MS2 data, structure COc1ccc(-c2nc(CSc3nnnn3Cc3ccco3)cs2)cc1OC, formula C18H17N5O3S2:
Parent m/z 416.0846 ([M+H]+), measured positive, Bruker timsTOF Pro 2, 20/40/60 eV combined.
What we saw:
76.953 [2], 81.035 [49] C5H5O+, 102.968 [6], 164.072 [22], 206.028 [3] C10H8NO2S+, 207.039 [3], 218.028 [2] C11H8NO2S+, 219.036 [3], 222.005 [2] C10H8NOS2+, 222.059 [6] C11H12NO2S+, 234.059 [77] C12H12NO2S+, 250.000 [8] C11H8NO2S2+, 251.007 [5], 266.031 [100], 279.039 [9], 388.079 [3], 416.086 [49] C18H18N5O3S2+
